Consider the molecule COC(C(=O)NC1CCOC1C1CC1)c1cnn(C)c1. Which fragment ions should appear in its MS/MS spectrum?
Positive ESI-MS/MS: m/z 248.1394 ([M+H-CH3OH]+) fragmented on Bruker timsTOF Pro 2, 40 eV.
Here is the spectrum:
HIGH (> 30 %): m/z 95.0609
MID (5–30 %): m/z 81.0704,98.0607,126.0917
LOW (≤ 5 %): m/z 79.0551,99.0808,111.0684,123.0560
